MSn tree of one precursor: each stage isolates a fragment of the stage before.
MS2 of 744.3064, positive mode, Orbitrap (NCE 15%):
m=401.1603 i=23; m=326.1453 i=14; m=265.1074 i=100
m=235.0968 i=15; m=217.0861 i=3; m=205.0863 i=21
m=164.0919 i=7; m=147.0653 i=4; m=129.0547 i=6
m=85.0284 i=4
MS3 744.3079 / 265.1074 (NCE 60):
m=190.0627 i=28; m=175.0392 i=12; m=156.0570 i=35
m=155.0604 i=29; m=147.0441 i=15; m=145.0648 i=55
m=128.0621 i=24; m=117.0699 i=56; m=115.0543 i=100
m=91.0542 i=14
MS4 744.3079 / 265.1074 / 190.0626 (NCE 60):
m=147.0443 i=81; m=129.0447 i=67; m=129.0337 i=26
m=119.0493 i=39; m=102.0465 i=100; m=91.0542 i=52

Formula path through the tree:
C34H50NO17+, minus C20H33NO12 gives C14H17O5+, minus C3H7O2 gives C11H10O3+
- Adduct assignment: [M+NH4]+
- Write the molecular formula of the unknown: C34H46O17
- Compound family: Lignans, neolignans and related compounds > Lignan glycosides
- Structure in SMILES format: COc1cc(C2OCC3C(c4cc(OC)c(OC5OC(CO)C(O)C(O)C5OC5OC(C)C(O)C(O)C5O)c(OC)c4)OCC23)cc(OC)c1O
